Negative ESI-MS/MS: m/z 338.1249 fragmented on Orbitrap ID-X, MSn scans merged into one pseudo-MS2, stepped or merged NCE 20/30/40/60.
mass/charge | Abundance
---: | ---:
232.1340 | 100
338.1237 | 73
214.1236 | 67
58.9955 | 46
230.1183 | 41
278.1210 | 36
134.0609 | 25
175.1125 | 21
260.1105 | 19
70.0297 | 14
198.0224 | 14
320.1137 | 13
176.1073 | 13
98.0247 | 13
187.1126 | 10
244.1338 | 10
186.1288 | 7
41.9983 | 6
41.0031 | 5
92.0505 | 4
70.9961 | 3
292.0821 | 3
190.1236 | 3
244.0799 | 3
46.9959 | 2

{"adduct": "[M-H]-", "formula": "C17H25NO2S2", "smiles": "N(CC1(O)CSCCSC1)C(=O)c1ccc(C(C)(C)C)cc1"}
